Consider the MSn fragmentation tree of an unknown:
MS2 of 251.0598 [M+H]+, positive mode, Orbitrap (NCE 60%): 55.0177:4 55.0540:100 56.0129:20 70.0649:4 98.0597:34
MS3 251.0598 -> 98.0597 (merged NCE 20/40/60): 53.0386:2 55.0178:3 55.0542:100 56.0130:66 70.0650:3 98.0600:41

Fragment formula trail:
C10H11N4O2S+ -(C5H3N3OS)-> C5H8NO+
Q: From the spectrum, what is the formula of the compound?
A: C10H10N4O2S
Q: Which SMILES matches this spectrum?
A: O=C(c1nnc(-c2cscn2)o1)N1CCCC1
